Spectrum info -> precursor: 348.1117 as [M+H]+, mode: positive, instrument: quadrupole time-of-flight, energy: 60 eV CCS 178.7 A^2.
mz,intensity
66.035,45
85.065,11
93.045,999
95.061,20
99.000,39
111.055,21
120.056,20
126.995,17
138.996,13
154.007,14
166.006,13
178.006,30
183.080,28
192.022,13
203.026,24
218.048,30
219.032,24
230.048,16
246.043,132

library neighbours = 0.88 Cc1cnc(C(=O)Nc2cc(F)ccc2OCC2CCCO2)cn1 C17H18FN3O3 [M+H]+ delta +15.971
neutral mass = 347.1037
candidate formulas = C11H22FNO8S (-1.7 ppm), C17H18ClN3O3 (+2.2 ppm), C14H25Cl2F2NS (-2.5 ppm), C12H24ClF2N3S2 (-6.9 ppm), C13H22N3O4PS (-7.0 ppm); 83 CHNOPSFCl formulas within 10 ppm
formula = C17H18ClN3O3
fragments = 246.043 C12H9ClN3O+, 218.048 C11H9ClN3+, 178.006 C9H5ClNO+, 99.000 C5H4Cl+, 93.045 C5H5N2+
smiles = C(=O)(Nc1cc(Cl)ccc1OCC1CCOC1)c1cnc(C)cn1
name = N-{5-chloro-2-[(oxolan-3-yl)methoxy]phenyl}-5-methylpyrazine-2-carboxamide
